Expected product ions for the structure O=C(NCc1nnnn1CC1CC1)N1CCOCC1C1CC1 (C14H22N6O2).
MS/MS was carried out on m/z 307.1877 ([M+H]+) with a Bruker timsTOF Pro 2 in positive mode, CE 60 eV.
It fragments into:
67.0544 37
70.0292 22
72.0446 33
85.0404 100
86.0608 36
96.0809 25
99.0569 88
124.0752 38
Ion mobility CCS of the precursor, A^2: 175.5
